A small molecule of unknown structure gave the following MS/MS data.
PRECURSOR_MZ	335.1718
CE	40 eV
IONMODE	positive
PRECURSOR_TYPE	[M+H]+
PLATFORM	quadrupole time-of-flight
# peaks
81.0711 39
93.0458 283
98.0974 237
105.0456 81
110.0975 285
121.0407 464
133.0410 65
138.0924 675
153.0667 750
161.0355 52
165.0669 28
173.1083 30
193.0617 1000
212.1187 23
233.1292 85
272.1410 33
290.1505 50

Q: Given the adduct [M+H]+, what is the neutral mass? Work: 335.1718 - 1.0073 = 334.1645 Da.
My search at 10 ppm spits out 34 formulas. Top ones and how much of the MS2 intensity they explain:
C16H22N4O4 +1.3 ppm, 100%
C14H21F3N4O2 +8.6 ppm, 94%
C12H18N10O2 +9.3 ppm, 99%
C11H20F2N8O2 -9.6 ppm, 95%
Assigning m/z 212.1187 as C13H14N3+ works for C16H22N4O4; the same peak has no subformula in C12H18N10O2.
Final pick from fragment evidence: C16H22N4O4, at +1.3 ppm, RDBE 8.
Sub-formulas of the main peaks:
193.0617 C9H9N2O3+, loss of C7H14N2O
153.0667 C7H9N2O2+, loss of C9H14N2O2
138.0924 C8H12NO+, loss of C8H11N3O3
121.0407 C6H5N2O+, loss of C10H18N2O3
110.0975 C7H12N+, loss of C9H11N3O4
It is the C16H22N4O4 compound drawn as COC(=O)c1cccc(NC(=O)CNC2(C(N)=O)CCCCC2)n1.
